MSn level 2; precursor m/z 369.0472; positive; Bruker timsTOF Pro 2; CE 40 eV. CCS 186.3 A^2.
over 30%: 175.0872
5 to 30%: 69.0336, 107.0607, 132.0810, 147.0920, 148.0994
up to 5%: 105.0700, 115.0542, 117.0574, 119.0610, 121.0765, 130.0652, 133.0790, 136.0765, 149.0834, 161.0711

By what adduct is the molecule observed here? [M+H]+. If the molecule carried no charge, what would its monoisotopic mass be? 368.0398. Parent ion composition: C16H15ClFN2O3S+. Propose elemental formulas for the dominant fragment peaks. 148.0994 C9H12N2+, 147.0920 C9H11N2+, 132.0810 C9H10N+, 117.0574 C8H7N+, 107.0607 C6H7N2+, 69.0336 C4H5O+. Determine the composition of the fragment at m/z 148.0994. C9H12N2+. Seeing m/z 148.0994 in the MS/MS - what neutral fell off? C7H3ClFO3S. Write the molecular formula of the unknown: C16H14ClFN2O3S. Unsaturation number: 10. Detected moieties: lactam; aniline nitrogen; sulfonamide; benzene ring; aryl fluoride; aryl chloride. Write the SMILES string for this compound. O=C1CCCN1c1ccc(NS(=O)(=O)c2ccc(F)c(Cl)c2)cc1.
